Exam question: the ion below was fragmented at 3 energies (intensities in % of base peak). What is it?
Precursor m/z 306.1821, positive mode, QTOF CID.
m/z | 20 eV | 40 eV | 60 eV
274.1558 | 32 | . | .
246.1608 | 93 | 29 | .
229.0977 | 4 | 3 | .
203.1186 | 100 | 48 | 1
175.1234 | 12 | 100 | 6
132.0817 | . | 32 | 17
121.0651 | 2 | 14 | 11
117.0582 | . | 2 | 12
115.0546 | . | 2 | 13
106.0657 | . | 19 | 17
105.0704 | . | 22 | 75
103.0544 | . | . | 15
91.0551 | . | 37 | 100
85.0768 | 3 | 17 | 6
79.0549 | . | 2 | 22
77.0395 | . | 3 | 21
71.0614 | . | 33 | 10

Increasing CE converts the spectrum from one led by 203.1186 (C12H15N2O+) to one led by 91.0551 (C7H7+).
Question: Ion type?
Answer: [M+H]+
Question: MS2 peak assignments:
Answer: 274.1558 C15H20N3O2+, 246.1608 C14H20N3O+, 203.1186 C12H15N2O+, 175.1234 C11H15N2+, 132.0817 C9H10N+, 121.0651 C8H9O+, 117.0582 C8H7N+, 115.0546 C9H7+
Question: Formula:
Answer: C16H23N3O3
Question: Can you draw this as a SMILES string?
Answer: C(=O)(C(OC)c1ccccc1)N1CCN(C(=O)NCC)CC1
